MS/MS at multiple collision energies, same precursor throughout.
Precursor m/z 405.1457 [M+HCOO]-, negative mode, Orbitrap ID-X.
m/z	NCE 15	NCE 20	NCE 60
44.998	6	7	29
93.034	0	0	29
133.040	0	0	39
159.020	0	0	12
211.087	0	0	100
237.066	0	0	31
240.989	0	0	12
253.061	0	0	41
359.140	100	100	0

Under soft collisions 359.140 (C22H19N2O3-) leads; under hard collisions 211.087 (C13H11N2O-) leads.
Identify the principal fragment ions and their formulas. 359.140 C22H19N2O3-; 253.061 C14H9N2O3-; 237.066 C14H9N2O2-; 211.087 C13H11N2O-; 159.020 C8H3N2O2-; 133.040 C7H5N2O-; 93.034 C6H5O-
Which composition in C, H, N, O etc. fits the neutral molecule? C22H20N2O3
Structure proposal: CCOc1ccccc1C(=O)Nc1cccc(NC(=O)c2ccccc2)c1
